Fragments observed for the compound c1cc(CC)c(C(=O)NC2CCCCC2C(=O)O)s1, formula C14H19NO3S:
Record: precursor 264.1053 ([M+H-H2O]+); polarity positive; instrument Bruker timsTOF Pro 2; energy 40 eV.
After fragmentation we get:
strong [over 30%]	139.0216 [C7H7OS+],81.0701 [C6H9+]
medium [5 to 30%]	109.0652 [C7H9O+],111.0270 [C6H7S+],79.0543 [C6H7+],77.0392 [C6H5+],106.0421 [C7H6O+]
Ion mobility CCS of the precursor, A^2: 157.7
